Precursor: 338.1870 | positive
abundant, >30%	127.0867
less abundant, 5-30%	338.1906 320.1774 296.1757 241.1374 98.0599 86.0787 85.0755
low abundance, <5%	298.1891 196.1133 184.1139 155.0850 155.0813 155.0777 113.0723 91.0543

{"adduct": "[M+H]+", "formula": "C20H23N3O2", "fragments": "320.1774 C20H22N3O+; 127.0867 C6H11N2O+; 98.0599 C5H8NO+", "neutral_losses": "H2O (water) to 320.1774", "diagnostic_ions": "91.0543 = benzyl/tropylium", "smiles": "O=C1CCN(CC(=O)N(Cc2ccccc2)c2ccccc2)CCN1", "instrument": "Bruker timsTOF Pro 2", "collision_energy": "20 eV", "ccs": "188.2"}
